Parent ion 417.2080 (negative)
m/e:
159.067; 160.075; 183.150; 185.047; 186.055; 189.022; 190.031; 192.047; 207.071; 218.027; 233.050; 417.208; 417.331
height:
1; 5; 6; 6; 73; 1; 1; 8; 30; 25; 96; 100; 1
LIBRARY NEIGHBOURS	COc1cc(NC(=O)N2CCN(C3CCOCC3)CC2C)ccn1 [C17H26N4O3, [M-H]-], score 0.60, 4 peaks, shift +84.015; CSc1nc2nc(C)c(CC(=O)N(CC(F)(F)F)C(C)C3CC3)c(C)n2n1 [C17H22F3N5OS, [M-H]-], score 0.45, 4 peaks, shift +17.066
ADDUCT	[M-H]-
NEUTRAL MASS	418.2151
CANDIDATE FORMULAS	C20H30N6O2S (+0.4 ppm), C20H27FN6O3 (+5.8 ppm), C24H32ClFN2O (-8.2 ppm); 111 CHNOPSFCl formulas within 10 ppm
FORMULA	C20H30N6O2S
FRAGMENTS	233.050 C10H9N4OS-; 207.071 C9H11N4S-; 185.047 C9H5N4O-; 183.150 C10H19N2O-
RDBE	9
SMILES	CCC1CN(C(=O)Cc2c(C)nc3nc(SC)nn3c2C)C(CC)CN1C(C)=O
INSTRUMENT	Bruker timsTOF Pro 2
COLLISION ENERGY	20/40/60 eV combined
CCS	194.2
